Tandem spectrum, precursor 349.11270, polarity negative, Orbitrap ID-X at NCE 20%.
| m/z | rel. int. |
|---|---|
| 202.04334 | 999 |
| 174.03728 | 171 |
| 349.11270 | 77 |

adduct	[M-H]-
candidate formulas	C19H18N4OS (-0.4 ppm), C13H25F3O3S2 (+0.7 ppm), C20H19N2O2P (+4.5 ppm); 43 CHNOPSFCl formulas within 5 ppm
formula	C19H18N4OS
rdbe	13
